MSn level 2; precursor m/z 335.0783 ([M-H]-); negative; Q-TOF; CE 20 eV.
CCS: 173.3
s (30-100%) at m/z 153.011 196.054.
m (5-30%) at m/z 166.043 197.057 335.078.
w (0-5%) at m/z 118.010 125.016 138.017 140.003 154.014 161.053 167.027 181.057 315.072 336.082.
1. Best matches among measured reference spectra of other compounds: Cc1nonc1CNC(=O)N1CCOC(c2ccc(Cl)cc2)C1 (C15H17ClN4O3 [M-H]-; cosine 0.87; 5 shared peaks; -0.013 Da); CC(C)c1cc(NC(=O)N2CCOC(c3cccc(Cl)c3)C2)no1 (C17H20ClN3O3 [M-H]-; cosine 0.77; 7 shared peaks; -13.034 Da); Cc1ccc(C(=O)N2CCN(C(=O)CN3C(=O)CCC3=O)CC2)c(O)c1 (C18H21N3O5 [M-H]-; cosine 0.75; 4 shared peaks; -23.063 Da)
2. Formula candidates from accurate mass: C11H19F3O6S (+0.4 ppm), C14H16ClF3N2O2 (+1.0 ppm), C7H16ClF3N8S (-1.0 ppm), C15H19F3OS2 (+7.8 ppm); 93 CHNOPSFCl formulas within 10 ppm
3. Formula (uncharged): C14H16ClF3N2O2
4. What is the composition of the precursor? C14H15ClF3N2O2-
5. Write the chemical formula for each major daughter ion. 196.054 C10H11ClNO-; 166.043 C9H9ClN-; 153.011 C8H6ClO-
6. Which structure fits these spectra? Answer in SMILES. CC(NC(=O)N1CCOC(c2ccc(Cl)cc2)C1)C(F)(F)F
